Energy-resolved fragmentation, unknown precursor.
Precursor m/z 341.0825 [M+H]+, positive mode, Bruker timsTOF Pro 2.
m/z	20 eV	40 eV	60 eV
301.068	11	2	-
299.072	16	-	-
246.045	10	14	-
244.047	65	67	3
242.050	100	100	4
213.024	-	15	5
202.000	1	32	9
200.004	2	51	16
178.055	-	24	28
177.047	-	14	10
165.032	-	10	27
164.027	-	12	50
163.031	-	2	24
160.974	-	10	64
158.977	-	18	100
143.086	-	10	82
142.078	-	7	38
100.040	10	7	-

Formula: C16H18Cl2N2O2
Smiles: CC(=O)NCC(=O)N1CCC(=Cc2cc(Cl)ccc2Cl)CC1
Name: N-(2-{4-[(2,5-dichlorophenyl)methylidene]piperidin-1-yl}-2-oxoethyl)acetamide
